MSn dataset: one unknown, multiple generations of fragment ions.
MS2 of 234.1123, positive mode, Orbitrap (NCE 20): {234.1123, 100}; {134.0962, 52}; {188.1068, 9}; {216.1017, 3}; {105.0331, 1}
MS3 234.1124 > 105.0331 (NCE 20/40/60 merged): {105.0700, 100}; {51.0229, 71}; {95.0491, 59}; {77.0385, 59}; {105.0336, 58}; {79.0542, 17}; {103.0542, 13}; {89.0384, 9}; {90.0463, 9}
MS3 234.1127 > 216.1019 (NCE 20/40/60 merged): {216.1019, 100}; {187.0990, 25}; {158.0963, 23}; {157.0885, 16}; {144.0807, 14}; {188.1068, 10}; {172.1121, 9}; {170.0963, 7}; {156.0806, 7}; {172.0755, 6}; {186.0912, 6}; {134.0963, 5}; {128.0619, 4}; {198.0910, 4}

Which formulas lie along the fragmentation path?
C13H16NO3+ -(H2O)-> C13H14NO2+
Question: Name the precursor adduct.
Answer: [M+H]+
Question: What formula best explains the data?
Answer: C13H15NO3
Question: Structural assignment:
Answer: Cc1ccc(N2CC(C(=O)O)CC2=O)cc1C
